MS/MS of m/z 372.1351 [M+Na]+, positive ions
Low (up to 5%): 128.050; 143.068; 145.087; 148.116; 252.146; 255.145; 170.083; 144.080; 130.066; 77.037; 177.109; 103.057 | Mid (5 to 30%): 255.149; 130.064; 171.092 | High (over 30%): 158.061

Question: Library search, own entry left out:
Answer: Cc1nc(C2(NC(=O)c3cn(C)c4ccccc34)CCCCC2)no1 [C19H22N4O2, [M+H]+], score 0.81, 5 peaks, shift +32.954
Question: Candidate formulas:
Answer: C17H23N3O3S (-0.4 ppm), C13H26ClF2NO5 (-2.5 ppm), C17H21ClFN5 (-3.1 ppm), C14H24FN3O4S (-3.7 ppm); 60 CHNOPSFCl formulas within 10 ppm
Question: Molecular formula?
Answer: C17H23N3O3S
Question: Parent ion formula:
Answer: C17H23N3NaO3S+
Question: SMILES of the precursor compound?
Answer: Cn1cc(C(=O)N2CCCCC2CNS(C)(=O)=O)c2ccccc21
Question: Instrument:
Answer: Bruker timsTOF Pro 2
Question: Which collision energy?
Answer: 60 eV
Question: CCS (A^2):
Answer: 185.6
